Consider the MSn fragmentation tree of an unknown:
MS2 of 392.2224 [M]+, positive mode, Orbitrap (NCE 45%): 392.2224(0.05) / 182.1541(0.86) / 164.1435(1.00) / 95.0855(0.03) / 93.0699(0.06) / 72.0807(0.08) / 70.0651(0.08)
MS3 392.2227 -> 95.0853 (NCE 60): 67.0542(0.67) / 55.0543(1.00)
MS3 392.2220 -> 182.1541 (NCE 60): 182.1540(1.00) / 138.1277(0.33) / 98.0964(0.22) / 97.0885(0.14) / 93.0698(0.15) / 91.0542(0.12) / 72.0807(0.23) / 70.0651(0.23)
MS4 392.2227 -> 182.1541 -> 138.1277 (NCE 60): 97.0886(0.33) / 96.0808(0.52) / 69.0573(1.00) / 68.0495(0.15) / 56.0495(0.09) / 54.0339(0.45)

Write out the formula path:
C25H30NO3+ -(C18H19NO3)-> C7H11+
C25H30NO3+ -(C14H10O2)-> C11H20NO+ -(C2H4O)-> C9H16N+
FORMULA	C25H30NO3+
CLASS	Benzene and substituted derivatives / Diphenylmethanes
SMILES	O=C(OC1CC2CCC(C1)[N+]21CCCC1)C(O)(c1ccccc1)c1ccccc1
NAME	Trospium
